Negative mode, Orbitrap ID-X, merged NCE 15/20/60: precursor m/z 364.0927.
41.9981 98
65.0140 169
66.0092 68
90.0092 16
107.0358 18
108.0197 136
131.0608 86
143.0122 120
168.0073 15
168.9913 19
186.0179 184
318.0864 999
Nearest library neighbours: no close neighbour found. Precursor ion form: [M+HCOO]-. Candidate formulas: C9H19ClFN3O6 (-0.5 ppm), C13H14ClN7O (-1.1 ppm), C11H24ClFNO2PS (+2.2 ppm), C11H18N3O6P (+3.7 ppm); 33 CHNOPSFCl formulas within 5 ppm. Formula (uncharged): C13H14ClN7O. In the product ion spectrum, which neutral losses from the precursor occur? CH2O2 (formic acid from the adduct) to 318.0864. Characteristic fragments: 41.9981 = cyanate. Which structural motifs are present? amide, guanidine, benzene ring, aryl chloride. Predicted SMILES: NC(=NCc1ccccc1)NC(=O)c1nc(Cl)c(N)nc1N. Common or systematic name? Benzamil.
